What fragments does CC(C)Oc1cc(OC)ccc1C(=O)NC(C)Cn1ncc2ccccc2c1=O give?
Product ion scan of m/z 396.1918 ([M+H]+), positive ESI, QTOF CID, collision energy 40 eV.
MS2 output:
strong:
151.0394 [C8H7O3+]
medium:
187.0869 [C11H11N2O+], 193.0862 [C11H13O3+]
CCS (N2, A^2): 197.2
